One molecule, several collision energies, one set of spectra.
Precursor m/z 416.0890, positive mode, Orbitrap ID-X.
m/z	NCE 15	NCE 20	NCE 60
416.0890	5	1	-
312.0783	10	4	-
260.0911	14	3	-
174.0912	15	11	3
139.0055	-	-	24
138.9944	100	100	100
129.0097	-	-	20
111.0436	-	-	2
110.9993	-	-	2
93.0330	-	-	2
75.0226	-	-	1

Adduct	[M+H]+
Fragments	260.0911 C14H14NO4+, 174.0912 C11H12NO+, 138.9944 C7H4ClO+
Formula	C21H18ClNO6
Name	acemetacin
Smiles	COc1ccc2c(c1)c(CC(=O)OCC(=O)O)c(C)n2C(=O)c1ccc(Cl)cc1
